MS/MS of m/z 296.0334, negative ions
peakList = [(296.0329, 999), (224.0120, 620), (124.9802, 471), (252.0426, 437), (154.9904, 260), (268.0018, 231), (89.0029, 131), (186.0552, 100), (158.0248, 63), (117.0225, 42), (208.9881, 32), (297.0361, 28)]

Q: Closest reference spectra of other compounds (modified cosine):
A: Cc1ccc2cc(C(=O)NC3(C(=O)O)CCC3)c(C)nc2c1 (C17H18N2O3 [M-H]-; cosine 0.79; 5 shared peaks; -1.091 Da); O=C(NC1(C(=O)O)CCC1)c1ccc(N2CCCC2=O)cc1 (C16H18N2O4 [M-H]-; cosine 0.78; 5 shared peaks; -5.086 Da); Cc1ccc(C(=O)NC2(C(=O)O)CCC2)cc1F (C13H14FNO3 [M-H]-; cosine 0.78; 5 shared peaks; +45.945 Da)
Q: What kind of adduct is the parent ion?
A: [M-H]-
Q: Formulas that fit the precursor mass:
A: C13H12ClNO5 (+0.9 ppm), C7H7F4N7S (-4.4 ppm), C11H11ClF3NO3 (+9.2 ppm); 59 CHNOPSFCl formulas within 10 ppm
Q: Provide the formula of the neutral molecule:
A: C13H12ClNO5
Q: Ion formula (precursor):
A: C13H11ClNO5-
Q: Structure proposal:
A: O=C(NC1(C(=O)O)CCC1)c1cc(Cl)c2c(c1)OCO2
Q: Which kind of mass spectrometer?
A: Bruker timsTOF Pro 2
Q: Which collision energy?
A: 20/40/60 eV combined
Q: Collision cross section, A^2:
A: 170.7
